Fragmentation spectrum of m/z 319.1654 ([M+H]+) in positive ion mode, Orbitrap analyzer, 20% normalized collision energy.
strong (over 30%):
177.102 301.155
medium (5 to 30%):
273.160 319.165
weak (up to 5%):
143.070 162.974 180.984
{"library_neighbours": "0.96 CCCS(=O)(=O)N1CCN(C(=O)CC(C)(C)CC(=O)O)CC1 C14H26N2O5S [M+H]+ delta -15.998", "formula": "C17H22N2O4", "smiles": "CC(=O)N1CCc2cc(NC(=O)CC(C)(C)CC(=O)O)ccc21", "name": "5-[(1-acetyl-2,3-dihydro-1H-indol-5-yl)amino]-3,3-dimethyl-5-oxopentanoic acid"}
